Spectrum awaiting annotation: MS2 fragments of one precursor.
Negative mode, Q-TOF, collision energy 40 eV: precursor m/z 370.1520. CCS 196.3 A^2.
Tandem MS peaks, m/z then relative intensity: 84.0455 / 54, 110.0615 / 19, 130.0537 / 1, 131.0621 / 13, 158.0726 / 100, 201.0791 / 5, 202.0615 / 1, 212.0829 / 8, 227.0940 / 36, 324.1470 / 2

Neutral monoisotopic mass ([M+HCOO]-): 370.1520 - 44.9982 = 325.1538 Da
Accurate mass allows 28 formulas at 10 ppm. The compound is C17H19N5O2 (-0.2 ppm, 11 rings plus double bonds).
The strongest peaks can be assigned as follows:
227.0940 C12H11N4O-, loss of C6H9NO3
158.0726 C9H8N3-, loss of C9H12N2O4
131.0621 C8H7N2-, loss of C10H13N3O4
110.0615 C6H8NO-, loss of C12H12N4O3
84.0455 C4H6NO-, loss of C14H14N4O3
Name: N-{1-[2-methyl-4-(1H-1,2,4-triazol-1-yl)benzoyl]azetidin-3-yl}cyclopropanecarboxamide; Formula: C17H19N5O2; SMILES: Cc1cc(-n2cncn2)ccc1C(=O)N1CC(NC(=O)C2CC2)C1
